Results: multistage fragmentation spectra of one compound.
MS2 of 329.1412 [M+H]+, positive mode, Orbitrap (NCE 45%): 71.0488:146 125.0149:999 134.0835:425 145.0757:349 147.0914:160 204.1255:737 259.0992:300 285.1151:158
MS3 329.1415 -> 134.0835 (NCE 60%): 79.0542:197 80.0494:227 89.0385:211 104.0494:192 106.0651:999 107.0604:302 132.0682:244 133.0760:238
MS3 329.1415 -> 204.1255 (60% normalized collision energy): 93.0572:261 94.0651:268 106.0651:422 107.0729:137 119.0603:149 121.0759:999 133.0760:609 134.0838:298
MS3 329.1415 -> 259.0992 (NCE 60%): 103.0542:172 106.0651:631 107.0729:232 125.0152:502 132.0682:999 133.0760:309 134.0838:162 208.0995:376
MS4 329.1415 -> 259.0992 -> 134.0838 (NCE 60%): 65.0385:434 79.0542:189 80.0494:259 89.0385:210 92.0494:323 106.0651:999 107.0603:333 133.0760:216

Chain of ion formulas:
C19H22ClN2O+ -(C11H12ClO)-> C8H10N2+
C19H22ClN2O+ -(C7H6Cl)-> C12H16N2O+
C19H22ClN2O+ -(C4H6O)-> C15H16ClN2+ -(C7H6Cl)-> C8H10N2+
1. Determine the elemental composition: C19H21ClN2O
2. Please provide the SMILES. CC1CCN(c2cc(N)cc(C(=O)c3ccc(Cl)cc3)c2)CC1
